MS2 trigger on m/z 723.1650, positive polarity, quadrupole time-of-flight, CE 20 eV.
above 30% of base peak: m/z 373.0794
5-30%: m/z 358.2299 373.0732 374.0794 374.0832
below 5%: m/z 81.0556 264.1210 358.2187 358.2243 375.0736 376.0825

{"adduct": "[2M+Na]+", "formula": "C15H18N4O2S2", "smiles": "CNC(=O)N1CCN(C(=O)Cc2csc(-c3ccsc3)n2)CC1"}
